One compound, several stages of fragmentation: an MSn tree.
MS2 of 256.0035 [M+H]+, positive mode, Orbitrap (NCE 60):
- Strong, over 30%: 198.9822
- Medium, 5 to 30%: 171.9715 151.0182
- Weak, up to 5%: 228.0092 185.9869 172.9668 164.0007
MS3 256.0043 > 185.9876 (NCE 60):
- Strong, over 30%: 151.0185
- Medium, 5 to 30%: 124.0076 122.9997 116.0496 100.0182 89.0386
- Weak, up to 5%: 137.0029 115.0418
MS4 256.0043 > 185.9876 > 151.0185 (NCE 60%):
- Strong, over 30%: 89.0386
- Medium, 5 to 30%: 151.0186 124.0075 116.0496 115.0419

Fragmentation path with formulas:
C10H8Cl2N3O+ -(C2H2N2O)-> C8H6Cl2N+ -(Cl)-> C8H6ClN+
Q: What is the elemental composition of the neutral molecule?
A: C10H7Cl2N3O
Q: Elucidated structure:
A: O=C1CN2Cc3c(ccc(Cl)c3Cl)NC2=N1
Q: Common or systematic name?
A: anagrelide
